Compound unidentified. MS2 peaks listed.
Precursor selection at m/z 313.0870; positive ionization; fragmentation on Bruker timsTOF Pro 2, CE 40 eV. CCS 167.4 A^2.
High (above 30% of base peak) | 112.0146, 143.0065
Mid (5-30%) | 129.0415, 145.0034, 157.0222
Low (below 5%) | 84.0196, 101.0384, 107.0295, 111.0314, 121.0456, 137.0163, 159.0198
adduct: [M+H]+
formula: C13H14ClFN4O2
smiles: CC(C)(CNC(=O)c1nc(=O)[nH][nH]1)c1c(F)cccc1Cl
